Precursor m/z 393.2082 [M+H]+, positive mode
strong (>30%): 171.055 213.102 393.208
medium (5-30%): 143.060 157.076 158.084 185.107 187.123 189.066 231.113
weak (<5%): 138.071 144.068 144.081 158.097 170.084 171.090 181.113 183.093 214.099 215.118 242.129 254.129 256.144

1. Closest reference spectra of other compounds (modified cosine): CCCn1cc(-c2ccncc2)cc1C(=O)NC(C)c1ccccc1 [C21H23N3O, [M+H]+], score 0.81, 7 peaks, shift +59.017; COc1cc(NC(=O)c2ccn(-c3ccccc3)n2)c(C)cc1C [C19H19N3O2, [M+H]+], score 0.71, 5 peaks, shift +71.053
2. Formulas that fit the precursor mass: C23H33FS2 (+0.4 ppm), C23H25FN4O (-0.8 ppm), C17H30ClF5N2 (-2.2 ppm), C18H25F5N4 (+2.5 ppm); 36 CHNOPSFCl formulas within 5 ppm
3. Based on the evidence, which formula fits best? C23H25FN4O
4. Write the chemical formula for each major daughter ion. 213.102 C13H13N2O+; 187.123 C12H15N2+; 185.107 C12H13N2+; 171.055 C10H7N2O+; 143.060 C9H7N2+
5. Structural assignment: CCCn1cc(-c2ccncc2)cc1C(=O)N1CCN(c2ccc(F)cc2)CC1
6. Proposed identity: 1-(4-FLUOROPHENYL)-4-[1-PROPYL-4-(PYRIDIN-4-YL)-1H-PYRROLE-2-CARBONYL]PIPERAZINE
7. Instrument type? Orbitrap ID-X
8. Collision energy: NCE 60
